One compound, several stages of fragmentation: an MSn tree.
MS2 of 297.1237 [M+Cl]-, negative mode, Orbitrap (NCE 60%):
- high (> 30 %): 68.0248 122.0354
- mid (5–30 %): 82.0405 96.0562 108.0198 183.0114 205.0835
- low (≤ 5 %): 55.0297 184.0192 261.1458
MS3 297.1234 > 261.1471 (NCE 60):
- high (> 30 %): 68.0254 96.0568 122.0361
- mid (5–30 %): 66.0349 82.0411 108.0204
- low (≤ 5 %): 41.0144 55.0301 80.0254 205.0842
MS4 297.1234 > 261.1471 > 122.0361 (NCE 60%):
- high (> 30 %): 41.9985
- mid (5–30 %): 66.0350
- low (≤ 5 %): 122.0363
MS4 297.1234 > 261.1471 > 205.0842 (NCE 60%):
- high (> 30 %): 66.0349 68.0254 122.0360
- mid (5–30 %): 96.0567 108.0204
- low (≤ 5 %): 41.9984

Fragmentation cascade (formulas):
C12H18ClN6O- -(ClH)-> C12H17N6O- -(C7H13N3)-> C5H4N3O-
C12H18ClN6O- -(ClH)-> C12H17N6O- -(C4H8)-> C8H9N6O-
{"formula": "C12H18N6O", "smiles": "Cc1cc(NC(=O)Cn2cncn2)n(C(C)(C)C)n1"}
